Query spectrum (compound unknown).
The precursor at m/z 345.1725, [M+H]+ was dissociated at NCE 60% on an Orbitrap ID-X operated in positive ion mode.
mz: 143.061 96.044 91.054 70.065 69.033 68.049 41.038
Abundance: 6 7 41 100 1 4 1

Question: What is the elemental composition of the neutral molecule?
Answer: C18H21FN4O2
Question: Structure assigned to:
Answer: N-benzyl-3-[(6-ethyl-5-fluoropyrimidin-4-yl)oxy]pyrrolidine-1-carboxamide
Question: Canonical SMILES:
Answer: CCc1ncnc(OC2CCN(C(=O)NCc3ccccc3)C2)c1F
